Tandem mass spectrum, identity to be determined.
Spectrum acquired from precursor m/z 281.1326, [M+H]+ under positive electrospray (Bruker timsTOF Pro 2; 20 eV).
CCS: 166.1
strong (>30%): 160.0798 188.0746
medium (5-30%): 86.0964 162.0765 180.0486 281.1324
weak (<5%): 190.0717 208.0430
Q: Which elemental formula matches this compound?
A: C14H20N2O2S
Q: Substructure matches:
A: amide, thioether, benzene ring
Q: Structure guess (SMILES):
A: CCN(CC)C(=O)CSCC(=O)Nc1ccccc1
